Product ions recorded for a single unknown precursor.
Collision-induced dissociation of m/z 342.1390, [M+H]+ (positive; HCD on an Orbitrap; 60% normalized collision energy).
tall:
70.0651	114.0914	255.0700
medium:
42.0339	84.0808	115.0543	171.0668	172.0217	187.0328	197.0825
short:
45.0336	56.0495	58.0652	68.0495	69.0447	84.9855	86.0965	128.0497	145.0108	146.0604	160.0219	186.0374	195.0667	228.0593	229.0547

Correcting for [M+H]+, the parent compound comes out at 342.1390 - 1.0073 = 341.1317 Da.
Of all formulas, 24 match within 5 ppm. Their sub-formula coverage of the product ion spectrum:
C11H18F3N5O4 +1.9 ppm, 88%
C17H19N5OS +2.0 ppm, 100%
C13H24FNO6S +2.6 ppm, 88%
C16H21ClFN3O2 +3.2 ppm, 87%
C9H23N7O3S2 +3.9 ppm, 87%
The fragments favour C17H19N5OS (+2.0 ppm; RDBE 11).
Taking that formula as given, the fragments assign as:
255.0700 C13H11N4S+, loss of morpholine (C4H9NO)
197.0825 C11H9N4+, loss of C6H11NOS
114.0914 C6H12NO+, loss of C11H8N4S
86.0965 C5H12N+, loss of C12H8N4OS
84.0808 C5H10N+, loss of C12H10N4OS
70.0651 C4H8N+, loss of C13H12N4OS
42.0339 C2H4N+, loss of C15H16N4OS
Cleavage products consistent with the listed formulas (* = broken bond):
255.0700 *CCSc1cc(-c2ccccc2)nc2ncnn12
197.0825 *c1cc(-c2ccccc2)nc2ncnn12
114.0914 *CCN1CCOCC1
Structure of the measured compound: 4-)2-)(5-Phenyl-)1,2,4(triazolo)1,5-a(pyrimidin-7-yl)sulfanyl(ethyl(morpholine, C17H19N5OS, c1ccc(-c2cc(SCCN3CCOCC3)n3ncnc3n2)cc1.
